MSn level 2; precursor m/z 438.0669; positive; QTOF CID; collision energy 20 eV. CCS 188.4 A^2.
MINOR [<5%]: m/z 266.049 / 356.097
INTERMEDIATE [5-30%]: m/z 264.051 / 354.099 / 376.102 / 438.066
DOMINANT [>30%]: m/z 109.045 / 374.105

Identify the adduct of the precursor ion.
[M+H]+
Which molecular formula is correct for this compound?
C17H16ClF4N3O2S
Structure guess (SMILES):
O=S(=O)(Cc1ccc(F)cc1)N1CCN(c2ncc(C(F)(F)F)cc2Cl)CC1
